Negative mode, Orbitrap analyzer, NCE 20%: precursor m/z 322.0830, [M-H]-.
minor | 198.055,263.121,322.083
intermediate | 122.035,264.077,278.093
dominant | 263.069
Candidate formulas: C17H13N3O4 (-1.0 ppm), C12H14ClN7O2 (+1.6 ppm), C10H10FN9O3 (+3.8 ppm), C10H10F5N7 (-4.7 ppm); 31 CHNOPSFCl formulas within 5 ppm
Composition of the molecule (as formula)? C17H13N3O4
Fragment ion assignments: 278.093 C16H12N3O2-; 264.077 C15H10N3O2-; 122.035 C5H4N3O-
Elucidated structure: O=C(O)COc1ccc(NC(=O)c2ccnnc2)c2ccccc12
